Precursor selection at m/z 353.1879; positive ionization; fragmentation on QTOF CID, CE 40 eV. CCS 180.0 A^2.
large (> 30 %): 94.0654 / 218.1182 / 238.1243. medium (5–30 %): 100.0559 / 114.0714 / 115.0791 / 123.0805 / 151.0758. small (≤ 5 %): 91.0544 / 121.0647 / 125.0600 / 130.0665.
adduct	[M+H]+
formula	C18H25FN2O4
fragments	238.1243 C13H17FNO2+; 151.0758 C9H11O2+; 130.0665 C6H9FNO+; 123.0805 C8H11O+; 115.0791 C6H10FN+; 114.0714 C6H9FN+; 100.0559 C5H7FN+; 94.0654 C6H8N+
smiles	COc1cccc(OCCN2CC(F)CC2C(=O)N2CCOCC2)c1
